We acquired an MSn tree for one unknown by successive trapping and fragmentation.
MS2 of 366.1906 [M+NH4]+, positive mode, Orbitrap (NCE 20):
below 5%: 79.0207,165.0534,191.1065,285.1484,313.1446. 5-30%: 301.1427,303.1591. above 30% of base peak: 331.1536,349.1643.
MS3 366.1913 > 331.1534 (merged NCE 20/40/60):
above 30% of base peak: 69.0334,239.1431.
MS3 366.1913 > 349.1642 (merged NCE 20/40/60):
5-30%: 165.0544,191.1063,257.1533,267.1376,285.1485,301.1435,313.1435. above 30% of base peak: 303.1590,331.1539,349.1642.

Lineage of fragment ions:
C19H28NO6+ -(H5NO)-> C19H23O5+
C19H28NO6+ -(H3N)-> C19H25O6+
formula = C19H24O6
class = Lipids and lipid-like molecules > Steroids and steroid derivatives > Steroid lactones
smiles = C1C(=O)C2(C)C3C(=O)OC(C3C)C(O)C2C2(C)C(O)C(=O)C=C(C)C12
name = Eurycomalactone
reported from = Eurycoma longifolia
